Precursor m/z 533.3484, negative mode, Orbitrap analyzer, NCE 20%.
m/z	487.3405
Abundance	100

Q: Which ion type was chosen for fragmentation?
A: [M+HCOO]-
Q: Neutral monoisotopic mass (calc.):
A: 488.3502
Q: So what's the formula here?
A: C30H48O5
